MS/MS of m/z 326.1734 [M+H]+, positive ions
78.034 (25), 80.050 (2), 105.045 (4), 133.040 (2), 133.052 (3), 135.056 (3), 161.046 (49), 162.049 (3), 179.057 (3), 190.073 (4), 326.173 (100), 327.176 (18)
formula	C16H19N7O
fragments	190.073 C8H8N5O+; 161.046 C7H5N4O+; 105.045 C6H5N2+; 78.034 C5H4N+
groups	amide; pyridine; piperidine; pyrazole
smiles	Cn1nccc1C1CCN(C(=O)c2ccnc3c2nnn3C)CC1
instrument	Bruker timsTOF Pro 2
collision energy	stepped 20/40/60 eV
ccs	176.1
